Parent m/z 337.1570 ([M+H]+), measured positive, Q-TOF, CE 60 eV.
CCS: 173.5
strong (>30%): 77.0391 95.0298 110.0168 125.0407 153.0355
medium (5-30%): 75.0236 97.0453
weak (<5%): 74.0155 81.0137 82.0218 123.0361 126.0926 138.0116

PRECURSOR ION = C17H22FN2O4+
FORMULA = C17H21FN2O4
GROUPS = amide; methoxy; benzene ring; piperidine; morpholine; aryl fluoride
SMILES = C12CN(C(=O)c3cccc(OC)c3F)CCC1OCCN2C(C)=O
